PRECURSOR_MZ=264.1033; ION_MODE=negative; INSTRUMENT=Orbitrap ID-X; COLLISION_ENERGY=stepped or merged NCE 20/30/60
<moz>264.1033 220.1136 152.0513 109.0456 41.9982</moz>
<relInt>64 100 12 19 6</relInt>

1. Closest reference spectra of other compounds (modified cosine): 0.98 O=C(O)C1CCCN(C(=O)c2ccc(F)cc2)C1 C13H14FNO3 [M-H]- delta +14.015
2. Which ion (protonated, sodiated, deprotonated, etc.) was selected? [M-H]-
3. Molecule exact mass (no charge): 265.1114
4. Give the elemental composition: C14H16FNO3
5. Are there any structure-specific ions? 41.9982 = cyanate
6. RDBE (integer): 7
7. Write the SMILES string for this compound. N1(C(=O)c2ccc(F)c(C)c2)CCCC(C(=O)O)C1
